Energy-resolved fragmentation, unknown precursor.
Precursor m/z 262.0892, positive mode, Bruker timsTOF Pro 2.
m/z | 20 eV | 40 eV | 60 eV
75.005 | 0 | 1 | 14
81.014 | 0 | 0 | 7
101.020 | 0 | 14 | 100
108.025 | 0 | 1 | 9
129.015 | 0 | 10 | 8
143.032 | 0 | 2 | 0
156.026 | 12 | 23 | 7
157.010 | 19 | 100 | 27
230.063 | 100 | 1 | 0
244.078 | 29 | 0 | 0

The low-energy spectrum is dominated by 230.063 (C10H10F2NO3+), the high-energy spectrum by 101.020 (C5H3F2+).
- Precursor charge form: [M+H]+
- Assign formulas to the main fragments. 244.078 C11H12F2NO3+, 230.063 C10H10F2NO3+, 157.010 C7H3F2O2+, 156.026 C7H4F2NO+, 101.020 C5H3F2+
- Which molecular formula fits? C11H13F2NO4
- Structure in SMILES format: COCC(CO)NC(=O)c1ccc(O)c(F)c1F
